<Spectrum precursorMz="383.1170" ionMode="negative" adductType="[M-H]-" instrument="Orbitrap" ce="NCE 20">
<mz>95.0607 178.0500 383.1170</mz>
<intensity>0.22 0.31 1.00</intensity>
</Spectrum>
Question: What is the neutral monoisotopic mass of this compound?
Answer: 384.1256
Question: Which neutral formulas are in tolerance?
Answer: C20H13FN8 (-1.2 ppm), C17H25ClF3O2P (+2.6 ppm), C19H20N4O3S (-3.5 ppm); 65 CHNOPSFCl formulas within 5 ppm
Question: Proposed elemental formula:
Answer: C19H20N4O3S
Question: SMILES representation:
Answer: COC(=O)c1ccc(C(=O)NCCc2csc(-n3nc(C)cc3C)n2)cc1
